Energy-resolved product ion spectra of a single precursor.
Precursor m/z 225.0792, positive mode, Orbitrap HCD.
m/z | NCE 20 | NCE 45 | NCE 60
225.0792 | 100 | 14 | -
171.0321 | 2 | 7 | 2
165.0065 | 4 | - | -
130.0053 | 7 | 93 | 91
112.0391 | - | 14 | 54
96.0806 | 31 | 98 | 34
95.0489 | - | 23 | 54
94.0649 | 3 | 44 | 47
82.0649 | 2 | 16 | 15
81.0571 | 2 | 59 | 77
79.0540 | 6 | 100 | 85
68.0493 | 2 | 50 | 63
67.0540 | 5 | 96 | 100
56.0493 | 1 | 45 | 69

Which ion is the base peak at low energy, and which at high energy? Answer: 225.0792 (C11H14ClN2O+) and 67.0540 (C5H7+), respectively.
1. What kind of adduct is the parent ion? [M+H]+
2. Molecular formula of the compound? C11H13ClN2O
3. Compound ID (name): Ropanicant
4. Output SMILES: Clc1ccc(OCC2CC3CC3N2)cn1
